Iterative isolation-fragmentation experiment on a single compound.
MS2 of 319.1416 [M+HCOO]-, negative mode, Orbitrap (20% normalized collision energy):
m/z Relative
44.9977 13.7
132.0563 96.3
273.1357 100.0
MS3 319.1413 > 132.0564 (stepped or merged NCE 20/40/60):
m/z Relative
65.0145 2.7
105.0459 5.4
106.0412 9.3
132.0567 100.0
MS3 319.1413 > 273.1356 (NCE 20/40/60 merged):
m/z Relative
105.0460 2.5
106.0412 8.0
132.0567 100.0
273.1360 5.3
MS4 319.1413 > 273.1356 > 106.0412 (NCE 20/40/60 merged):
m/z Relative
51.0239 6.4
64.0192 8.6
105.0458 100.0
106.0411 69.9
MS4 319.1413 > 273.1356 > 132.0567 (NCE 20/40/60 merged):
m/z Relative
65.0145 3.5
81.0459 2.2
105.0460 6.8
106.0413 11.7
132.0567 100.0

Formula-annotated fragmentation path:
C15H19N4O4- -(C8H13NO4)-> C7H6N3-
C15H19N4O4- -(CH2O2)-> C14H17N4O2- -(C7H11NO2)-> C7H6N3-
Which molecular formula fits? C14H18N4O2
Write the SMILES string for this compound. O=C(Nc1ccn2ccnc2c1)NC1(C)CCCOC1
